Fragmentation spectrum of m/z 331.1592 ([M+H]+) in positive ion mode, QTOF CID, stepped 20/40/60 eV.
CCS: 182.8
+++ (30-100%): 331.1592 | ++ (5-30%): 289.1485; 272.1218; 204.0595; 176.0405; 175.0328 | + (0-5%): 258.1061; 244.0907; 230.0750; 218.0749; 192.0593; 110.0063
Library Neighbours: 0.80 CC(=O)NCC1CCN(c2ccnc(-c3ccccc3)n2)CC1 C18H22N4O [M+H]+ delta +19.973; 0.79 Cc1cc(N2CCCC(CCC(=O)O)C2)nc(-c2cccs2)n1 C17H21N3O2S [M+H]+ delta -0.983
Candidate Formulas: C13H25ClF2N2O3 (-0.8 ppm), C17H22N4OS (+1.5 ppm), C8H21F2N8O2P (+7.9 ppm), C11H22ClF3N6 (-8.3 ppm); 45 CHNOPSFCl formulas within 10 ppm
Formula: C17H22N4OS
Smiles: CC(=O)NCC1CCN(c2cc(C)nc(-c3cccs3)n2)CC1
